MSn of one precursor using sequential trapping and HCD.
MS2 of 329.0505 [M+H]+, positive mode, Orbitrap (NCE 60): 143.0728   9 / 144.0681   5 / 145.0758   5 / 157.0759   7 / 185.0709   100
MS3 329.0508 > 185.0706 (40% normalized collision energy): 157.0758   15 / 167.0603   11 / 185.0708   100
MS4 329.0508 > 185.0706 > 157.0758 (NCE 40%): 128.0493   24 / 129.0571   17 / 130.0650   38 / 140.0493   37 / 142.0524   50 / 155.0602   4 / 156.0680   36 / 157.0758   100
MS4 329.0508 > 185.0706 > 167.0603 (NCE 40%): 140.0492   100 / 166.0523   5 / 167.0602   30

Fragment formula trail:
C17H14ClN2OS+ -(C6H5ClS)-> C11H9N2O+ -(CO)-> C10H9N2+
C17H14ClN2OS+ -(C6H5ClS)-> C11H9N2O+ -(H2O)-> C11H7N2+
- Suggest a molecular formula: C17H13ClN2OS
- Structure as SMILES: O=C(CSc1ccc(Cl)cc1)Nc1cccc2ncccc12
